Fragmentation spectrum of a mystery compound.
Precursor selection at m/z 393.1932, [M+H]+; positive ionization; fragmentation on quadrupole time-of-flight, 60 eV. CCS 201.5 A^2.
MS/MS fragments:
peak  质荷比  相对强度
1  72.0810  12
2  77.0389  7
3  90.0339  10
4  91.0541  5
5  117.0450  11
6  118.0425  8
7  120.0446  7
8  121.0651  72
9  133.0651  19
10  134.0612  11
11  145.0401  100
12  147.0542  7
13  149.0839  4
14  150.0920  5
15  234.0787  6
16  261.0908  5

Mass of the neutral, [M+H]+ basis: 393.1932 - 1.0073 = 392.1859 Da
Exam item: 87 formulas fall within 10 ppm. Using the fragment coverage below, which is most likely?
C19H25FN4O4 -0.2 ppm, 96%
C15H24N10OS +1.0 ppm, 98%
C20H29N2O4P -1.5 ppm, 96%
C22H24N4O3 +2.8 ppm, 100%
Fragment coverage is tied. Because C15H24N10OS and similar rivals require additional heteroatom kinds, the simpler C22H24N4O3 is chosen (+2.8 ppm; RDBE 13).
What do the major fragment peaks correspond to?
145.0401 C8H5N2O+, loss of C14H20N2O2
134.0612 C8H8NO+, loss of C14H17N3O2
133.0651 C9H9O+, loss of C13H16N4O2
121.0651 C8H9O+, loss of C14H16N4O2
72.0810 C4H10N+, loss of C18H15N3O3
Candidate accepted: C(NC(=O)c1nc2ccccc2c(=O)[nH]1)C(c1ccc(OC)cc1)N1CCCC1, C22H24N4O3.
Spatial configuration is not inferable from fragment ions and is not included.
